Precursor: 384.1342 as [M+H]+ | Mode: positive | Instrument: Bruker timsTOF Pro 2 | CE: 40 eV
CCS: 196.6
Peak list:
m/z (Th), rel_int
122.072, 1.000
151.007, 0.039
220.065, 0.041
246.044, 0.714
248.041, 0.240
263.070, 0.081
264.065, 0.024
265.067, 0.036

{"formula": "C18H18ClN7O", "precursor_ion": "C18H19ClN7O+", "fragments": "263.070 C12H12ClN4O+, 246.044 C12H9ClN3O+, 122.072 C6H8N3+", "smiles": "C1CCn2ncnc2C1NC(=O)c1nc(C2CC2)n(-c2ccccc2Cl)n1"}
